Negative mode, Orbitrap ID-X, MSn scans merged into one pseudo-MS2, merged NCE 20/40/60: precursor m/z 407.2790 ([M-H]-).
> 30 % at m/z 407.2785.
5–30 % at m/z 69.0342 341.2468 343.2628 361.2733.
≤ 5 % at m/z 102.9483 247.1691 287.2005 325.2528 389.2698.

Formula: C24H40O5
Smiles: CC(CCC(=O)O)C1CCC2C3C(O)CC4CC(O)CCC4(C)C3CC(O)C12C
